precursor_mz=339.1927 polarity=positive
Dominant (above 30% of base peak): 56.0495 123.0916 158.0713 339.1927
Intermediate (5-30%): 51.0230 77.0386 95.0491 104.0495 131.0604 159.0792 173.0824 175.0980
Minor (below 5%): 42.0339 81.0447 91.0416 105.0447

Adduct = [M+H]+
Formula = C18H22N6O
Fragments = 158.0713 C9H8N3+; 123.0916 C7H11N2+; 56.0495 C3H6N+
Smiles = Cc1nn(C)c(C)c1CCC(=O)NCc1ccc(-n2ccnc2)nc1
Instrument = Orbitrap ID-X, MSn scans merged into one pseudo-MS2
Collision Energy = merged NCE 20/40/45/60
